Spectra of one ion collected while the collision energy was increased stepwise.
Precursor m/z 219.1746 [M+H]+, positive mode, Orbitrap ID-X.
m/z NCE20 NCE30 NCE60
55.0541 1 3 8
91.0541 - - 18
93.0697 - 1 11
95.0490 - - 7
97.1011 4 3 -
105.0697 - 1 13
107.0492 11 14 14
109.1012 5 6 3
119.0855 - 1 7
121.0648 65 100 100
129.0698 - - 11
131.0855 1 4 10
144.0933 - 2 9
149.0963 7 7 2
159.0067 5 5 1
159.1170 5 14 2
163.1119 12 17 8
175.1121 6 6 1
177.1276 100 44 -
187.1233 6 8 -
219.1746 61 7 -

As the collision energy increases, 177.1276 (C12H17O+) gives way to 121.0648 (C8H9O+) as the dominant ion.
formula	C15H22O
np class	Terpenoids > Sesquiterpenoids
smiles	C1(=O)C=C2CCCC(C)C2(C)C2C1C2(C)C
name	Aristolone
reported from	Laurencia similis, Cyperus rotundus, Axinyssa isabela, Porella cordaeana and 5 more
